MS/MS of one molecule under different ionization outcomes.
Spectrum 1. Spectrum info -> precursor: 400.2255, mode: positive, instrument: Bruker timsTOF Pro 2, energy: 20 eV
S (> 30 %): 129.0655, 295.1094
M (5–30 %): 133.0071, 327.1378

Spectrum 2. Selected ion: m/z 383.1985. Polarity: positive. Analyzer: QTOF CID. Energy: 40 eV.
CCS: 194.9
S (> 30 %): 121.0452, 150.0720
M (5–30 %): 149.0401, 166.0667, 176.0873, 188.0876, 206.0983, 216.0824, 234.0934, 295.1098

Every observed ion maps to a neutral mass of 382.1917 from 400.2255 as [M+NH4]+; 382.1912 from 383.1985 as [M+H]+.
Q: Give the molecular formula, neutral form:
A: C19H27FN2O5
Q: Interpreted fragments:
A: from the [M+NH4]+ precursor, 327.1378 C15H20FN2O5+; 295.1094 C14H16FN2O4+; 129.0655 C5H9N2O2+
Q: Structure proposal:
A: COC(C)(C(=O)NCC1(O)CN(C(=O)OC(C)(C)C)C1)c1ccccc1F
Q: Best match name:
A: tert-butyl 3-{[2-(2-fluorophenyl)-2-methoxypropanamido]methyl}-3-hydroxyazetidine-1-carboxylate
